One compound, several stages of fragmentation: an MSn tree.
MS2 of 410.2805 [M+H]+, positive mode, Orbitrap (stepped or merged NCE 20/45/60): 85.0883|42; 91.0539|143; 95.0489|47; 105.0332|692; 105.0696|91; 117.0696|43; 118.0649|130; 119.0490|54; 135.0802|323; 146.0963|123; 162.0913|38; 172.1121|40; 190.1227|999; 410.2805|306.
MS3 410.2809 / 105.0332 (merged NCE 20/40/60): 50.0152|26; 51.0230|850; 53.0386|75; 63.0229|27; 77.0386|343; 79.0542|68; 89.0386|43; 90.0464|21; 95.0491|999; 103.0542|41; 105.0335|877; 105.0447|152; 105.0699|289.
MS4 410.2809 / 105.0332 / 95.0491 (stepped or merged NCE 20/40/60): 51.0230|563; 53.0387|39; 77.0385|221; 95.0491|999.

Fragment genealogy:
C25H36N3O2+, minus C18H31N3O gives C7H5O+
1. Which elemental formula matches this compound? C25H35N3O2
2. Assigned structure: c1cc(C(=O)N(CCc2ccccc2OC)C2CCNC2)ccc1CN(CC)CC
